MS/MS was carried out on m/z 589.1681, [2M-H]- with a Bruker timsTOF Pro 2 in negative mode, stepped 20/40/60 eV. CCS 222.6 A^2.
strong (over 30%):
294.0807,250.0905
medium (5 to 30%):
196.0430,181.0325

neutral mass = 295.0878
formula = C14H17NO4S
fragments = 294.0807 C14H16NO4S-; 250.0905 C13H16NO2S-; 196.0430 C9H10NO2S-; 181.0325 C9H9O2S-
groups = carboxylic acid, sulfonamide, benzene ring, pyrrolidine
smiles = O=C(O)C1CCN(S(=O)(=O)c2ccc3c(c2)CCC3)C1
name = 1-(2,3-dihydro-1H-indene-5-sulfonyl)pyrrolidine-3-carboxylic acid
